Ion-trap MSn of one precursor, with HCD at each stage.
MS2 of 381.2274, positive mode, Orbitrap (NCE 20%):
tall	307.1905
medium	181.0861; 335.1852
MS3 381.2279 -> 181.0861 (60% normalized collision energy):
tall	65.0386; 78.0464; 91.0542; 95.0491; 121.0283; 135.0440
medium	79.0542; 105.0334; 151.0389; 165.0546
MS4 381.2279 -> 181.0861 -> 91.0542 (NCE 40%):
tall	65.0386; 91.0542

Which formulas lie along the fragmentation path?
C21H33O6+ -(C11H20O3)-> C10H13O3+ -(C3H6O3)-> C7H7+
Adduct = [M+H]+
Formula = C21H32O6
Class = Organooxygen compounds / Carbonyl compounds
Smiles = CCCCCCCC(=O)c1cc(OC)c(OC)c(OC)c1CC(=O)OCC
Name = Ethyl 2-(2,3,4-trimethoxy-6-(1-octanoyl)phenyl)acetate
